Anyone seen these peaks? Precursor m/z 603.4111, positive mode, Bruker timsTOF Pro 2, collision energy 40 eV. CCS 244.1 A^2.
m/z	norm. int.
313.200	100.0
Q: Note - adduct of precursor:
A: [2M+Na]+
Q: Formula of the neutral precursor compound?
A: C16H26N4O
Q: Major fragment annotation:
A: 313.200 C16H26N4NaO+
